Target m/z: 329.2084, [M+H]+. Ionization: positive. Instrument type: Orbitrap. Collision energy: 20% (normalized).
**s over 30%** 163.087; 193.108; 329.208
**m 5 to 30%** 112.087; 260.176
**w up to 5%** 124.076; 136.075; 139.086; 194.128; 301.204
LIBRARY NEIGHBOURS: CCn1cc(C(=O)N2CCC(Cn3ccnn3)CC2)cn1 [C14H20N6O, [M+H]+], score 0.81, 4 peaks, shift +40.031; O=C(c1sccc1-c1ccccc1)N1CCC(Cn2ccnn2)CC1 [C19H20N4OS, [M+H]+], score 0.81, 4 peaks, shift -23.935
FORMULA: C17H24N6O
PRECURSOR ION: C17H25N6O+
SMILES: Cn1nc2c(c1C(=O)N1CCCC(Cn3ccnn3)C1)CCCC2
NAME: 2-methyl-3-{3-[(1H-1,2,3-triazol-1-yl)methyl]piperidine-1-carbonyl}-4,5,6,7-tetrahydro-2H-indazole
